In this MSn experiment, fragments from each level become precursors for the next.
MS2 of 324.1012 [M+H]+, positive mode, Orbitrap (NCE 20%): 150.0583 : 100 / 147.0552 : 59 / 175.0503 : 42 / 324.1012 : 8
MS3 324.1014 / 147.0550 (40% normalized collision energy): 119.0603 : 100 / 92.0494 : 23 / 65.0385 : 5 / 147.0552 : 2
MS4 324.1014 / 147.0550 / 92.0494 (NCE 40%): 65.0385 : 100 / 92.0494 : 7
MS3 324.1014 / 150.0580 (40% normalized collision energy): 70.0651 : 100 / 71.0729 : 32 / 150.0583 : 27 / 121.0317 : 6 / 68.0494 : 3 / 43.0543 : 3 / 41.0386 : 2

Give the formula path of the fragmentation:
C14H18N3O4S+, minus C6H11NO3S gives C8H7N2O+, minus C2HNO gives C6H6N+
C14H18N3O4S+, minus C9H6N2O2 gives C5H12NO2S+
1. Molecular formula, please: C14H17N3O4S
2. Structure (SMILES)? CS(=O)(=O)C1CCN(C(=O)Cn2c(=O)[nH]c3ccccc32)C1
